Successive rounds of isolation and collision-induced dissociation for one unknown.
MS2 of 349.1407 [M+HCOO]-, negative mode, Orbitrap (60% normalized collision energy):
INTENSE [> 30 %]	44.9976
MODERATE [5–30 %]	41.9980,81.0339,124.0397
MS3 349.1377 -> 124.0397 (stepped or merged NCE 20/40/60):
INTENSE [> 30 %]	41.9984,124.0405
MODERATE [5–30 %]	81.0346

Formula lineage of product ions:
C17H21N2O6- -(C11H15NO4)-> C6H6NO2-
FORMULA: C16H20N2O4
SMILES: Cc1occc1C(=O)NCCCCNC(=O)c1ccoc1C
